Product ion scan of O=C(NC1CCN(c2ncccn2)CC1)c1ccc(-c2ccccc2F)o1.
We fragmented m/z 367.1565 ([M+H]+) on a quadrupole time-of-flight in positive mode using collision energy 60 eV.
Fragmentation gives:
[79.031, 21]
[81.046, 7]
[96.057, 4]
[106.041, 7]
[107.061, 4]
[108.057, 100]
[120.057, 5]
[133.046, 89]
[134.072, 79]
[160.088, 5]
[162.103, 12]
[189.036, 15]
CCS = 190.5
